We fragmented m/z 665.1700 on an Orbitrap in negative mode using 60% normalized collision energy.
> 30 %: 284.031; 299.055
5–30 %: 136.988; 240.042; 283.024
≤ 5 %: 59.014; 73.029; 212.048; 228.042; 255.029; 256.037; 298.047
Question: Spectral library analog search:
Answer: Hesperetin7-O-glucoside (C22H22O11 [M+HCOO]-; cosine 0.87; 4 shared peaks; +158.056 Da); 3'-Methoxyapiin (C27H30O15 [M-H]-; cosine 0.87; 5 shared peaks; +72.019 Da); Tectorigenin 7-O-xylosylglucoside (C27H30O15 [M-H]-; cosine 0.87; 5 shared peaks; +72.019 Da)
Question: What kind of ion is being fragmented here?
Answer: [M-H]-
Question: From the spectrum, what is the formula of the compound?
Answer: C30H34O17
Question: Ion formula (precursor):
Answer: C30H33O17-
Question: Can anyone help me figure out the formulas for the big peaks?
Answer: 299.055 C16H11O6-, 298.047 C16H10O6-, 284.031 C15H8O6-, 283.024 C15H7O6-, 255.029 C14H7O5-, 240.042 C14H8O4-, 73.029 C3H5O2-, 59.014 C2H3O2-
Question: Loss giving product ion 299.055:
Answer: C14H22O11
Question: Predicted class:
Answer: Flavonoid glycosides
Question: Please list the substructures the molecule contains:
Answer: ester; phenol; alcohol; methoxy; glycoside; benzene ring
Question: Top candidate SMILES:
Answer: COc1ccc(-c2cc(=O)c3c(O)cc(OC4OC(CO)C(O)C(O)C4OC4OC(COC(C)=O)C(O)C(O)C4O)c(O)c3o2)cc1
Question: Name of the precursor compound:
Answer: 7-[2-O-(6-O-Acetyl-beta-D-allopyranosyl)-beta-D-glucopyranosyloxy]-5,8-dihydroxy-4'-methoxyflavone
Question: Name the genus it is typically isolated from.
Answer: Sideritis
